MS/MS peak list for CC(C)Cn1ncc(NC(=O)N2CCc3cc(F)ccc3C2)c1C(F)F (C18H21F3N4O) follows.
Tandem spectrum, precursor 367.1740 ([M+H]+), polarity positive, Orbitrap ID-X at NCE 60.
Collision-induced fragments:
DOMINANT, above 30% of base peak:
115.0541 [C9H7+] 135.0603 [C9H8F+] 137.0456 160.0555 [C10H7FN+] 178.0661 [C10H9FNO+]
INTERMEDIATE, 5-30%:
55.0542 [C4H7+] 57.0698 [C4H9+] 109.0447 [C7H6F+] 123.0603 [C8H8F+] 133.0447 [C9H6F+] 140.0253 [C5H3FN3O+] 150.0712 [C9H9FN+]
MINOR, below 5%:
70.0650 148.0555 [C9H7FN+] 158.0364 271.0988 [C14H12FN4O+]
